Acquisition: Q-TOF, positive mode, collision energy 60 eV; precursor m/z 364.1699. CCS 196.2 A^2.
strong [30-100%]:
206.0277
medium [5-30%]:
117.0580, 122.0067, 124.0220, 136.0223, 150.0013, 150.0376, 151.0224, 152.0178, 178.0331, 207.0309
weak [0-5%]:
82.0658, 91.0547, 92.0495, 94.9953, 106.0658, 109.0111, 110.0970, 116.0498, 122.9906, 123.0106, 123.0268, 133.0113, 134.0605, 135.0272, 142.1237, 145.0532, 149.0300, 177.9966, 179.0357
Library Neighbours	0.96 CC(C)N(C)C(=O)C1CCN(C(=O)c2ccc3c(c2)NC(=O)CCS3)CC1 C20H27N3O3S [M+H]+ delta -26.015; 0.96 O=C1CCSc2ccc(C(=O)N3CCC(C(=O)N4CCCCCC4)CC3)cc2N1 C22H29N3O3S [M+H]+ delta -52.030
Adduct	[M+H]+
Formula	C18H25N3O3S
Rdbe	8
Smiles	COCC1(CNC(=O)c2ccc3c(c2)NC(=O)CCS3)CCNCC1
Name	N-{[4-(methoxymethyl)piperidin-4-yl]methyl}-4-oxo-2,3,4,5-tetrahydro-1,5-benzothiazepine-7-carboxamide
